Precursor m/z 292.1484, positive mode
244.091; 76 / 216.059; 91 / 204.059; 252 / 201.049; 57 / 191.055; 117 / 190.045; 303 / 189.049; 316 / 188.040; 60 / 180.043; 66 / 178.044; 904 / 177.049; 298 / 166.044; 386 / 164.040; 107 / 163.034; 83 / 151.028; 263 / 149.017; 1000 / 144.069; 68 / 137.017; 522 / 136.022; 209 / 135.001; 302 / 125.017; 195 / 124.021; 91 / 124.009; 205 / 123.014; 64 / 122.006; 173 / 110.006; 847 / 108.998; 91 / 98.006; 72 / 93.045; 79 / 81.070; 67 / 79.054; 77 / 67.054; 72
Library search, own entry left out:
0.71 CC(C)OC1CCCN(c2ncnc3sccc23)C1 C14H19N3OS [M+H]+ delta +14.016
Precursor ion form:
[M+H]+
What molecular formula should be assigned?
C15H21N3OS
MS2 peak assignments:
189.049 C10H9N2S+; 178.044 C8H8N3S+; 166.044 C7H8N3S+; 149.017 C7H5N2S+; 137.017 C6H5N2S+
Please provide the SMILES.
Cc1nc(NCC2(O)CCCC2(C)C)c2ccsc2n1
Instrument:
Bruker timsTOF Pro 2
Energy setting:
60 eV
Collision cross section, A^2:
171.3
